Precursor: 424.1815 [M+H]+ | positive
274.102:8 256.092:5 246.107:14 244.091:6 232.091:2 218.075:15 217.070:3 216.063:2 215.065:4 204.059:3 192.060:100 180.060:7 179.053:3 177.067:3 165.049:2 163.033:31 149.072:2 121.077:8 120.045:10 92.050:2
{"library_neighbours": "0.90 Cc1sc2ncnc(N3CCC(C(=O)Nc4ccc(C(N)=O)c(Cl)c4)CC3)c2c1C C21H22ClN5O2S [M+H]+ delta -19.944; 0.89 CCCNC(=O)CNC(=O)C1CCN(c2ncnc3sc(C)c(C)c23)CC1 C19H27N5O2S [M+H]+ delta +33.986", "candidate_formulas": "C16H30ClF4N3OS (+1.9 ppm), C29H26ClN (-2.7 ppm), C22H25N5O2S (+3.1 ppm); 147 CHNOPSFCl formulas within 10 ppm", "formula": "C22H25N5O2S", "precursor_ion": "C22H26N5O2S+", "smiles": "CNC(=O)c1ccc(NC(=O)C2CCN(c3ncnc4sc(C)c(C)c34)CC2)cc1", "instrument": "Bruker timsTOF Pro 2", "collision_energy": "60 eV", "ccs": "190.9"}
